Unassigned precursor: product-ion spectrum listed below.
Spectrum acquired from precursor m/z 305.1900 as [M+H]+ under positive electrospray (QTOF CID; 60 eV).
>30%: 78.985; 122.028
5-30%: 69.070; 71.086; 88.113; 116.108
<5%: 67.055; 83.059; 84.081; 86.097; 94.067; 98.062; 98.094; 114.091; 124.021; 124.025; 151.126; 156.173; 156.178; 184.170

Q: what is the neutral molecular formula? C14H28N2O3S. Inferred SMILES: CC(C)CCN(C(=O)CN(C)S(C)(=O)=O)C1CCCC1.
